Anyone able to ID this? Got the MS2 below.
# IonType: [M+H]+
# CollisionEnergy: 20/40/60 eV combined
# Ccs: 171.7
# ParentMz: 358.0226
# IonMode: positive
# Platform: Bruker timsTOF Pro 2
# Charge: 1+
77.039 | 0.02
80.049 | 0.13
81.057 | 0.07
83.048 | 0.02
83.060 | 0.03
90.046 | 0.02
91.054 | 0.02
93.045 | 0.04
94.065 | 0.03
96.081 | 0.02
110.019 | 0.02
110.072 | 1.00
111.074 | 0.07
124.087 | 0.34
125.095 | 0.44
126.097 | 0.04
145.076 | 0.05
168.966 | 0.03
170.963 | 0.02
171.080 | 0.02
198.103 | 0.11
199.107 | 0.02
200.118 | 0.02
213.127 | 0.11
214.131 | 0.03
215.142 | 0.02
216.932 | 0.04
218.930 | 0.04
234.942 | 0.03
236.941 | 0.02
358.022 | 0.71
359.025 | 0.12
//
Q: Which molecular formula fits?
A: C13H16BrN3O2S
Q: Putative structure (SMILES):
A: Cc1cccc(S(=O)(=O)Nc2cc(C(C)C)n[nH]2)c1Br
